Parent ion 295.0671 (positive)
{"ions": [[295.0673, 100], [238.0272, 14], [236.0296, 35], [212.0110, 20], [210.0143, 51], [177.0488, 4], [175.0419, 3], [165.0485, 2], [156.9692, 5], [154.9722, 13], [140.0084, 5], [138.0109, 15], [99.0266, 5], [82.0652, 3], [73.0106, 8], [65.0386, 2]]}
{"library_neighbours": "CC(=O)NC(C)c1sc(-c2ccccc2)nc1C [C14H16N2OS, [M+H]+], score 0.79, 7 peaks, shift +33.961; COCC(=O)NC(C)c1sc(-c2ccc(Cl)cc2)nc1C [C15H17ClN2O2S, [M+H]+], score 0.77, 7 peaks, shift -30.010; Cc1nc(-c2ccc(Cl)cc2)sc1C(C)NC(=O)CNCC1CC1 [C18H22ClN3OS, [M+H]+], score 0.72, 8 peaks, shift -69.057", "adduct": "[M+H]+", "formula": "C14H15ClN2OS", "fragments": "236.0296 C12H11ClNS+, 210.0143 C10H9ClNS+", "smiles": "CC(=O)NC(C)c1sc(-c2ccc(Cl)cc2)nc1C", "instrument": "Bruker timsTOF Pro 2", "collision_energy": "20/40/60 eV combined", "ccs": "169.0"}
